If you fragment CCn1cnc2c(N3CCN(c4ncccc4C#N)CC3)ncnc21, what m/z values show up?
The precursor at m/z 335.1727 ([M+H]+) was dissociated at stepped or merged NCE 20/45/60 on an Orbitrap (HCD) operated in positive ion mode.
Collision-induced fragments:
Intense, over 30%: 146.0711 [C8H8N3+] / 190.1088 [C9H12N5+] / 335.1726 [C17H19N8+]
Moderate, 5 to 30%: 162.0773 [C7H8N5+]
Faint, up to 5%: 105.0445 [C6H5N2+] / 119.0602 [C7H7N2+] / 135.0663 [C6H7N4+] / 172.0870 [C10H10N3+]
